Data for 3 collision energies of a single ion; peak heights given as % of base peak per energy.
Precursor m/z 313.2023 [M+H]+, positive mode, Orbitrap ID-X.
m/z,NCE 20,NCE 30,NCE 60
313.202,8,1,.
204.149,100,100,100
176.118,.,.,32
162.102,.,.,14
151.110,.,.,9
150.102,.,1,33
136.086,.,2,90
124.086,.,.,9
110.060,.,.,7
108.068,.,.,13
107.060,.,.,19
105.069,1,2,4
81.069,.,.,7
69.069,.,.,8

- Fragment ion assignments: 204.149 C12H18N3+, 176.118 C10H14N3+, 162.102 C9H12N3+, 150.102 C8H12N3+, 136.086 C7H10N3+, 108.068 C6H8N2+, 107.060 C6H7N2+
- What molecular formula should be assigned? C18H24N4O
- Structure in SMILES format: Cc1cc(N2CCC(COc3ccncc3C)CC2)nc(C)n1
